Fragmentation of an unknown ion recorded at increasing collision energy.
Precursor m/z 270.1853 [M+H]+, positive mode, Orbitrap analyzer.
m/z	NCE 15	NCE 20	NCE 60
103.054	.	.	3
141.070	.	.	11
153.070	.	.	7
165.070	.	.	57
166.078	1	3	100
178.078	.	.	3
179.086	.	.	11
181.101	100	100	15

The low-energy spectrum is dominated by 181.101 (C14H13+), the high-energy spectrum by 166.078 (C13H10+).
- MS2 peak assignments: 181.101 C14H13+, 179.086 C14H11+, 166.078 C13H10+, 165.070 C13H9+
- What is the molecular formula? C18H23NO
- Assign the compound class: Benzene and substituted derivatives / Diphenylmethanes
- Structure, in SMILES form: Cc1ccccc1C(OCCN(C)C)c1ccccc1
- Common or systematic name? Lopac-O-3752
